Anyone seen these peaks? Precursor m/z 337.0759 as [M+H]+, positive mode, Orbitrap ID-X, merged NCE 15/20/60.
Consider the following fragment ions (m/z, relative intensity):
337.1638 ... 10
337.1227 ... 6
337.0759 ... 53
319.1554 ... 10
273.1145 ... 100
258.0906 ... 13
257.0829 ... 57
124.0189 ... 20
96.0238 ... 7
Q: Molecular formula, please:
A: C14H13FN4O3S
Q: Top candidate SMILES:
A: CN1c2ccc(NC(=O)c3cncc(F)c3)cc2N(C)S1(=O)=O
